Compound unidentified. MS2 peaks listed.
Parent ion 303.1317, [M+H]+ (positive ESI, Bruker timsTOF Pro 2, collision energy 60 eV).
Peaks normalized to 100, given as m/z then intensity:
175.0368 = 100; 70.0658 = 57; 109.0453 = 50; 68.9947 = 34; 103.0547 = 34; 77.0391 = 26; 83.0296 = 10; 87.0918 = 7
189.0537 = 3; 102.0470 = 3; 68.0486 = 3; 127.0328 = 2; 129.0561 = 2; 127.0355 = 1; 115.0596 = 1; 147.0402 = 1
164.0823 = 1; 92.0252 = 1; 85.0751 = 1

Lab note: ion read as [M+H]+, so M = 303.1317 - 1.0073 = 302.1244 Da.
Exam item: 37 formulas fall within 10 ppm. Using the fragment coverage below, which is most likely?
C14H17F3N2O2 +0.7 ppm, 100%
C12H14N8O2 +1.5 ppm, 72%
C17H16F2N2O +4.5 ppm, 87%
C10H13F3N8 +9.6 ppm, 99%
The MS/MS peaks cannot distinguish C14H17F3N2O2 from C10H13F3N8. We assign C14H17F3N2O2 (+0.7 ppm error, RDBE 6).
Product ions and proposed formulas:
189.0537 C9H8F3O+, loss of C5H10N2O
175.0368 C8H6F3O+, loss of C6H12N2O
103.0547 C8H7+, loss of C6H11F3N2O2
87.0918 C4H11N2+, loss of C10H7F3O2
77.0391 C6H5+, loss of C8H13F3N2O2; phenyl
70.0658 C4H8N+, loss of C10H10F3NO2; pyrrolinium (proline/pyrrolidine immonium)
68.9947 CF3+, loss of C13H18N2O2
The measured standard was 1-[(3R)-3-aminopyrrolidin-1-yl]-3-[4-(trifluoromethoxy)phenyl]propan-1-one (C14H17F3N2O2), SMILES C1CN(C(=O)CCc2ccc(OC(F)(F)F)cc2)CC1N.
